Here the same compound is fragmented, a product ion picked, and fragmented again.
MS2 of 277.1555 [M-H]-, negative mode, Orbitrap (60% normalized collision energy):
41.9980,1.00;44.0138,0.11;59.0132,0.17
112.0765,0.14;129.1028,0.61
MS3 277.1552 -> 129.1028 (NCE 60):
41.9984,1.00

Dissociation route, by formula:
C15H21N2O3- -(C9H8O2)-> C6H13N2O-
State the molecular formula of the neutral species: C15H22N2O3
SMILES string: O=C(NC(CC(=O)O)c1ccccc1)C(N)(CC)CC
